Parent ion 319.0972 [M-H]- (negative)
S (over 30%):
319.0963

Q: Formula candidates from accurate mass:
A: C20H16O4 (-1.2 ppm), C13H22ClN2O3P (-3.7 ppm), C15H19F3O2S (-4.1 ppm), C17H17FO5 (-4.8 ppm); 34 CHNOPSFCl formulas within 5 ppm
Q: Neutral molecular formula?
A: C20H16O4
Q: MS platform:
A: Orbitrap ID-X
Q: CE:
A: NCE 20%
